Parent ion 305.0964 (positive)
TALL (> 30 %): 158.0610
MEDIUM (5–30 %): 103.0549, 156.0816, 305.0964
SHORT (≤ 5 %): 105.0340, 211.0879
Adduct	[M+H]+
Neutral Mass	304.0882
Formula	C15H16N2O3S
Smiles	c1cccc(-c2cnc(CN(CC#C)S(=O)(=O)CC)o2)c1
Instrument	Bruker timsTOF Pro 2
Collision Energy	20 eV
Ccs	167.4
